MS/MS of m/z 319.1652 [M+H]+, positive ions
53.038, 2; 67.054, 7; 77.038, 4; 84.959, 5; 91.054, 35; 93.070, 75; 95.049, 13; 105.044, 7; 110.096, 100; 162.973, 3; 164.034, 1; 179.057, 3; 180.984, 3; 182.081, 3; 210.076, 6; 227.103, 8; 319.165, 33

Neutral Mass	318.1580
Candidate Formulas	C17H22N2O4 (-0.1 ppm), C9H24ClFN6O3 (-1.0 ppm), C13H26F3O3P (+2.4 ppm), C11H23N6O3P (+3.1 ppm); 17 CHNOPSFCl formulas within 5 ppm
Formula	C17H22N2O4
Fragments	227.103 C10H15N2O4+, 110.096 C7H12N+, 95.049 C6H7O+, 93.070 C7H9+, 91.054 C7H7+
Diagnostic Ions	77.038 = phenyl
Smiles	COc1cc(NC(=O)N2C3C=CCC2CC3)cc(OC)c1OC
Instrument	Orbitrap ID-X
Collision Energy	NCE 20/30/60 merged
